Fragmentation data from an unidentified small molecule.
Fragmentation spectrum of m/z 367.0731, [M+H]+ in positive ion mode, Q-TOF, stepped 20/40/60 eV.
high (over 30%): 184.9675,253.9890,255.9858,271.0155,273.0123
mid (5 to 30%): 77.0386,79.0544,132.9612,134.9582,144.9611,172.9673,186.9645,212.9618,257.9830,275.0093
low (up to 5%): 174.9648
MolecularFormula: C16H16Cl2N4O2
Give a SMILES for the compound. Cc1nc(C(=O)NC2C=CC(CO)C2)nn1-c1c(Cl)cccc1Cl
